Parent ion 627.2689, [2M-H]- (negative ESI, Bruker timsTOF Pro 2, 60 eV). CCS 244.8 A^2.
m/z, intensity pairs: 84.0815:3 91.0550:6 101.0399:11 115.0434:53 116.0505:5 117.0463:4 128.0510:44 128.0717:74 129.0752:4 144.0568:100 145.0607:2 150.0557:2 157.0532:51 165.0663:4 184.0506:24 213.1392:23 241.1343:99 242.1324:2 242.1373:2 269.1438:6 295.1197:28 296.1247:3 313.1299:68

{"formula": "C16H18N4O3", "smiles": "O=C(O)C1CCCCN1C(=O)Cn1cc(-c2ccccc2)nn1"}
